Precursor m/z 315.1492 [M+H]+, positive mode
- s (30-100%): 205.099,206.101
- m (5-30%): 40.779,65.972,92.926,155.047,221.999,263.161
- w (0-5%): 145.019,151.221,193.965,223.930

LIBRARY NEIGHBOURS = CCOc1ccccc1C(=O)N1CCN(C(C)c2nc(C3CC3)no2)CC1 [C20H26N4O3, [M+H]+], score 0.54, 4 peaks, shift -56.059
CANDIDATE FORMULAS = C13H19F5N2O (+0.5 ppm), C13H22N4O3S (+2.1 ppm), C13H22F4N2S (-6.6 ppm); 40 CHNOPSFCl formulas within 10 ppm
FORMULA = C13H22N4O3S
FRAGMENTS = 205.099 C8H17N2O2S+
GROUPS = tertiary amine, sulfonamide, piperidine
SMILES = CS(=O)(=O)NCC1CCN(Cc2noc(C3CC3)n2)CC1
NAME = N-({1-[(5-cyclopropyl-1,2,4-oxadiazol-3-yl)methyl]piperidin-4-yl}methyl)methanesulfonamide
INSTRUMENT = Bruker timsTOF Pro 2
COLLISION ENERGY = 20 eV
CCS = 191.9
